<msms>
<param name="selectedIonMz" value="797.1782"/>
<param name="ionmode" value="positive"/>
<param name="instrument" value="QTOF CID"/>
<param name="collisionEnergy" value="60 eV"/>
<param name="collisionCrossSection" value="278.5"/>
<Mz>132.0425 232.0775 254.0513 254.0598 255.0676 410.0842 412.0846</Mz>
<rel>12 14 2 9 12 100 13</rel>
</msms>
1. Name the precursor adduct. [2M+Na]+
2. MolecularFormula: C20H18FNO4S
3. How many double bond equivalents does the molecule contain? 12
4. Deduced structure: O=C(NCCS(=O)(=O)Cc1ccccc1)c1ccc(-c2ccccc2F)o1
5. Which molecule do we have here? 5-(2-fluorophenyl)-N-(2-phenylmethanesulfonylethyl)furan-2-carboxamide
